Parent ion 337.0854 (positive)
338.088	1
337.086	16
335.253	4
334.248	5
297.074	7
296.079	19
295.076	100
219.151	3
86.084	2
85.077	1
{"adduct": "[M+H]+", "neutral_mass": "336.0780", "formula": "C15H16N2O5S", "smiles": "CC(=O)N1CCN(S(=O)(=O)c2ccc3oc(=O)ccc3c2)CC1", "instrument": "Bruker timsTOF Pro 2", "collision_energy": "20 eV", "ccs": "180.1"}
